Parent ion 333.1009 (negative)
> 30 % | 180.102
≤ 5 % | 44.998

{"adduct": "[M-H]-", "candidate_formulas": "C17H19ClN2O3 (-0.7 ppm), C12H20Cl2N6O (+1.8 ppm), C9H19N8O2PS (-2.3 ppm), C18H14F4N2 (-3.4 ppm), C11H23FO8S (-4.8 ppm); 36 CHNOPSFCl formulas within 5 ppm", "formula": "C17H19ClN2O3", "fragments": "180.102 C10H14NO2-", "rdbe": "9", "groups": "amide, imide, benzene ring, aryl chloride", "smiles": "CC12CCC(C(=O)N(NC(=O)c3ccccc3Cl)C1=O)C2(C)C", "instrument": "Orbitrap ID-X", "collision_energy": "60% (normalized)"}
